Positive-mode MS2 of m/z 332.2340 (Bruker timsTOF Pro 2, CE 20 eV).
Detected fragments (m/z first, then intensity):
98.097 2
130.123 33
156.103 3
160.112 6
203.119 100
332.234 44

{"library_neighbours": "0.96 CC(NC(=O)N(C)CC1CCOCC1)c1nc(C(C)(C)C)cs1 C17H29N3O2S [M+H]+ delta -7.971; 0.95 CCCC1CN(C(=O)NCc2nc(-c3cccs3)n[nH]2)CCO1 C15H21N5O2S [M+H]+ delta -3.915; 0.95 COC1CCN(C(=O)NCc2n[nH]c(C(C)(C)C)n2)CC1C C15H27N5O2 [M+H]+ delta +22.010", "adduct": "[M+H]+", "formula": "C19H29N3O2", "fragments": "203.119 C12H15N2O+, 160.112 C11H14N+, 156.103 C8H14NO2+, 130.123 C7H16NO+", "smiles": "COC1CN(C(=O)NC2CCN(c3ccccc3)CC2)CCC1C"}
